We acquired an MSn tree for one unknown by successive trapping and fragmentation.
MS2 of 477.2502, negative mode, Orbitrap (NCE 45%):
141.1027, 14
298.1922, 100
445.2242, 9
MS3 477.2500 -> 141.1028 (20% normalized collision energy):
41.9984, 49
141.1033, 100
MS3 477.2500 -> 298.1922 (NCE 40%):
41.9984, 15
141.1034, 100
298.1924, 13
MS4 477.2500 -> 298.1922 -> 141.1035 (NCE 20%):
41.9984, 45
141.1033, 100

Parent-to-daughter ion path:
C27H33N4O4- -(C20H20N2O3)-> C7H13N2O-
C27H33N4O4- -(C9H9NO3)-> C18H24N3O- -(C11H11N)-> C7H13N2O-
Adduct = [M-H]-
Formula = C27H34N4O4
Smiles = O=C(OC)c1c(C)[nH]c(C(=O)N2CCC(CC(=O)NCCc3c[nH]c4ccc(C)cc34)CC2)c1C
